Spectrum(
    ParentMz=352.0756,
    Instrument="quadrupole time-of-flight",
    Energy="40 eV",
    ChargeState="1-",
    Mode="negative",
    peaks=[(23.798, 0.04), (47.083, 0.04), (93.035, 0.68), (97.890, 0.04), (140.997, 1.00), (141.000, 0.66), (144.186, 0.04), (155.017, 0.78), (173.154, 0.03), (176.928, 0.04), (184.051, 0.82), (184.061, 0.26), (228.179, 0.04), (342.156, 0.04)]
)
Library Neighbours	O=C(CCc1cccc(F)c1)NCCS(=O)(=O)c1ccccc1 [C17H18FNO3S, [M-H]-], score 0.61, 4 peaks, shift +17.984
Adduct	[M-H]-
Candidate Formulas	C16H17F2N3S2 (-0.9 ppm), C18H15N3O3S (-1.5 ppm), C23H12FNO2 (-6.6 ppm); 109 CHNOPSFCl formulas within 10 ppm
Formula	C18H15N3O3S
Precursor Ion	C18H14N3O3S-
Smiles	c1cccc(S(=O)(=O)CCNc2ncnc3c2oc2ccccc23)c1
Name	N-[2-(benzenesulfonyl)ethyl]-8-oxa-3,5-diazatricyclo[7.4.0.0,2,7]trideca-1(9),2(7),3,5,10,12-hexaen-6-amine
